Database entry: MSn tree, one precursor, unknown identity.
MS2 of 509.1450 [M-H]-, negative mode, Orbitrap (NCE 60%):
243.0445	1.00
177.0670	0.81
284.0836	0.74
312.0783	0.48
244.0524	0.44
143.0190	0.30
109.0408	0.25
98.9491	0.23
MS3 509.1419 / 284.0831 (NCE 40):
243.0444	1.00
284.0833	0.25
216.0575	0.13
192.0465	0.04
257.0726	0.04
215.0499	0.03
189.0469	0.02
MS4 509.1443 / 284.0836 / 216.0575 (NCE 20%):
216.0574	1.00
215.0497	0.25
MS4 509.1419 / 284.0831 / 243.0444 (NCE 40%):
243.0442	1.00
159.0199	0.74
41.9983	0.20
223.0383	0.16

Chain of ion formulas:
C26H20F3N4O4-, minus C11H9F2NO2 gives C15H11FN3O2-, minus C4H4O gives C11H7FN3O-
Formula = C26H21F3N4O4
Smiles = O=C(Nc1cc(Oc2cc(F)c(NC(=O)C3(C(=O)Nc4ccc(F)cc4)CC3)cc2F)ccn1)C1CC1
Name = Altiratinib
